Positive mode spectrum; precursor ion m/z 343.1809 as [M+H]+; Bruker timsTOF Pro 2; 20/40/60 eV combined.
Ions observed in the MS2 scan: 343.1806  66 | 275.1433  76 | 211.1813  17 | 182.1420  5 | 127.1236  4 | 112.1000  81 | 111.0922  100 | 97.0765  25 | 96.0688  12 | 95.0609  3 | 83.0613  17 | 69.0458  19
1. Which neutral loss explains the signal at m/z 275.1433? C3H4N2
2. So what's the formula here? C15H26N4O3S
3. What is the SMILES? C(C1CCCCO1)S(=O)(=O)N1CCN(CC)C(c2ncc[nH]2)C1
4. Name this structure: 1-ethyl-2-(1H-imidazol-2-yl)-4-[(oxan-2-yl)methanesulfonyl]piperazine
